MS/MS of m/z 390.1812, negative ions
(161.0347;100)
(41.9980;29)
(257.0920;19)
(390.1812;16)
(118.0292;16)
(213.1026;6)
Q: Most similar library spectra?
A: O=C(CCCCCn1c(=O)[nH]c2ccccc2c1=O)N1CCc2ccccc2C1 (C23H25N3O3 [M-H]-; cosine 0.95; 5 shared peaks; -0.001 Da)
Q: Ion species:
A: [M-H]-
Q: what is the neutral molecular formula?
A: C23H25N3O3
Q: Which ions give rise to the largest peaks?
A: 213.1026 C13H13N2O-, 161.0347 C8H5N2O2-, 118.0292 C7H4NO-, 41.9980 CNO-
Q: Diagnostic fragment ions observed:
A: 41.9980 = cyanate
Q: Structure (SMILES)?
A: CCOC(=O)Cc1ccc(NC(=O)N2CCc3cn(C)c4cccc(c34)C2)cc1
Q: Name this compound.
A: ETHYL 2-(4-{[(1-METHYL-1,3,4,6-TETRAHYDRO-5H-AZEPINO[5,4,3-CD]INDOL-5-YL)CARBONYL]AMINO}PHENYL)ACETATE
Q: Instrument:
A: Orbitrap ID-X
Q: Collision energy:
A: NCE 60
